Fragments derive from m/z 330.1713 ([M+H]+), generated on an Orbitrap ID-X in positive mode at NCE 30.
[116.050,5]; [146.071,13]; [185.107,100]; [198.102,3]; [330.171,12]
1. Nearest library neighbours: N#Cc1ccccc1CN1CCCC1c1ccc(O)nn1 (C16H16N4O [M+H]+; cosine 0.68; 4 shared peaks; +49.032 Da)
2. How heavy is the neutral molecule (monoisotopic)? 329.1640
3. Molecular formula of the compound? C20H19N5
4. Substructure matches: tertiary amine, nitrile, benzene ring, pyrrolidine
5. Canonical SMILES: N1(Cc2ccc(C#N)cc2)CCCC1c1nc(-c2ccccc2)n[nH]1
